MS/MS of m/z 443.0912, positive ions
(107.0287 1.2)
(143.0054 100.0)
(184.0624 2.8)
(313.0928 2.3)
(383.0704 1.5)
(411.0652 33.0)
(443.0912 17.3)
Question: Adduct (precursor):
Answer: [M+H]+
Question: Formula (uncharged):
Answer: C21H16ClFN4O4
Question: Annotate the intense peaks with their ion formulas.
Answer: 411.0652 C20H13ClFN4O3+; 143.0054 C7H5ClF+
Question: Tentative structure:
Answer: COC(=O)c1cccc(-n2ccn3c(=O)n(Cc4c(F)cccc4Cl)nc3c2=O)c1C
Question: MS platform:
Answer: Orbitrap ID-X
Question: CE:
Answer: NCE 20/30/60 merged
